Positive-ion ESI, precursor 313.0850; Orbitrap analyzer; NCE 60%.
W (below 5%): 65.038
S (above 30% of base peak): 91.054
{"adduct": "[M+H]+", "formula": "C16H13ClN4O", "fragments": "91.054 C7H7+", "diagnostic_ions": "91.054 = benzyl/tropylium", "rdbe": "12", "smiles": "n1c(C(=O)NCc2ccccc2)ncn1-c1ccc(Cl)cc1"}
